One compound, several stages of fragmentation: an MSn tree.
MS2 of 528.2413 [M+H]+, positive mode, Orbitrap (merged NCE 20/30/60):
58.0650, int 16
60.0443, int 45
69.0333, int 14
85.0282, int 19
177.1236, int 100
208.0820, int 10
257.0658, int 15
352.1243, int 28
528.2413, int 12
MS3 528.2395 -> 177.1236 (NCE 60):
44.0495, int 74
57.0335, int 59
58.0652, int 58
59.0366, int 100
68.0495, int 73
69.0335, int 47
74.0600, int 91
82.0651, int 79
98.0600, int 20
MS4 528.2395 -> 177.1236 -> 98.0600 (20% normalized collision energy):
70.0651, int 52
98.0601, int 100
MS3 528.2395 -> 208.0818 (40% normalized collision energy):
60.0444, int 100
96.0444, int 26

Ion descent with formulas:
C20H38N3O13+ -(C13H21NO10)-> C7H17N2O3+ -(C2H9NO2)-> C5H8NO+
C20H38N3O13+ -(C13H24N2O7)-> C7H14NO6+
1. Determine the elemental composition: C20H37N3O13
2. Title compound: hygromycin b
3. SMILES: C(N)(CO)C1OC2(OC3C(OC4C(O)C(N)CC(NC)C4O)OC(CO)C(O)C3O2)C(O)C(O)C1O
